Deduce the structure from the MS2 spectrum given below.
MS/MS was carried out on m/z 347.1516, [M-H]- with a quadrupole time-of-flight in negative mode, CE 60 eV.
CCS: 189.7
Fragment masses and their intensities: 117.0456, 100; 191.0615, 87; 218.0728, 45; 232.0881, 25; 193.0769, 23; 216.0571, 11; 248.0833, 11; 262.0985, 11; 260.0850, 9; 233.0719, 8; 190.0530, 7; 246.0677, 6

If [M-H]- is correct, the neutral compound is 347.1516 + 1.0073 = 348.1589 Da.
62 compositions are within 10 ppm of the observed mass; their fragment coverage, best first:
C20H20N4O2 +0.7 ppm, 100%
C11H22FN8O2P +0.4 ppm, 98%
C10H18F2N10O2 +1.9 ppm, 98%
C12H24N6O4S +2.6 ppm, 97%
C13H17FN10O +5.2 ppm, 97%
Coverage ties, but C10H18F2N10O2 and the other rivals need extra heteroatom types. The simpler C20H20N4O2 is right (+0.7 ppm; RDBE 13).
Fragment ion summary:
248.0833 C15H10N3O-, loss of C5H9NO
232.0881 C15H10N3-, loss of C5H9NO2
218.0728 C14H8N3-, loss of C6H11NO2
216.0571 C14H6N3-, loss of C6H13NO2
193.0769 C13H9N2-, loss of C7H10N2O2
191.0615 C13H7N2-, loss of C7H12N2O2
117.0456 C7H5N2-, loss of C13H14N2O2
Spectrum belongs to 4-{[3-(7-methyl-5-oxo-1,4-diazepane-1-carbonyl)phenyl]amino}benzonitrile (C20H20N4O2); structure given as CC1CC(=O)NCCN1C(=O)c1cccc(Nc2ccc(C#N)cc2)c1.
